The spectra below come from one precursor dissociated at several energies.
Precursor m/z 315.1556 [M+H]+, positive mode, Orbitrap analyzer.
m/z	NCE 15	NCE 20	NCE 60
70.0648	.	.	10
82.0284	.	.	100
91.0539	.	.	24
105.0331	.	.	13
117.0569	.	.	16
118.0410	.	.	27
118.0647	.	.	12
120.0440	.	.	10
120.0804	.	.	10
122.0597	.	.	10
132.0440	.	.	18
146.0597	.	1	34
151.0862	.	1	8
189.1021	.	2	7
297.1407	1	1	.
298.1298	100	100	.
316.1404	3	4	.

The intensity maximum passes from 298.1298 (C15H16N5O2+) at low energy to 82.0284 (C4H4NO+) at high energy.
{"fragments": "298.1298 C15H16N5O2+; 146.0597 C9H8NO+; 132.0440 C8H6NO+; 122.0597 C7H8NO+; 120.0804 C8H10N+; 120.0440 C7H6NO+; 118.0647 C8H8N+; 117.0569 C8H7N+", "formula": "C15H18N6O2", "smiles": "Cn1nncc1C(=O)N1CCN(c2ccc(C(N)=O)cc2)CC1"}
